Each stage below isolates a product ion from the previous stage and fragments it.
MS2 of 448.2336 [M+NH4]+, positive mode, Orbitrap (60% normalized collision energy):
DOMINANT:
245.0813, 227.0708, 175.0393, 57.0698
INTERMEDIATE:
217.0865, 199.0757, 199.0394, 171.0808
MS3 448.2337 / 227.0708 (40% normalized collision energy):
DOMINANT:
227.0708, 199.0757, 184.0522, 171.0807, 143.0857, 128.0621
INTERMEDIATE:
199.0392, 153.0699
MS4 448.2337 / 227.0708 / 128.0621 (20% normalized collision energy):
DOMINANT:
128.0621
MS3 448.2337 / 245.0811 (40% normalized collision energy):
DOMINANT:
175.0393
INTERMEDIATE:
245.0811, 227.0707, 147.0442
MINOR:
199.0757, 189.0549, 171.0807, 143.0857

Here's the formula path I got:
C24H34NO7+, minus C10H23NO4 gives C14H11O3+
C24H34NO7+, minus C10H21NO3 gives C14H13O4+
1. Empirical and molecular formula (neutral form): C24H30O7
2. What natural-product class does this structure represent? Shikimates and Phenylpropanoids / Coumarins
3. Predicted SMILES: CC(C)CC(=O)OC1c2c(ccc3ccc(=O)oc23)OC(C)(C)C1OC(=O)CC(C)C
